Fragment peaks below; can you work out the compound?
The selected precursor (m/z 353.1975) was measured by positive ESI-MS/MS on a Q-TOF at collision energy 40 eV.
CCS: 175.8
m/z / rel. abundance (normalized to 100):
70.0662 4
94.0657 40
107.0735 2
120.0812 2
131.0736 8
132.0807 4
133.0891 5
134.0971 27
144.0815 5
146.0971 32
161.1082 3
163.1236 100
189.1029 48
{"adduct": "[M+H]+", "formula": "C20H24N4O2", "smiles": "Cc1cccc(C2CCCN2C(=O)NCCc2cccc(C(N)=O)c2)n1"}
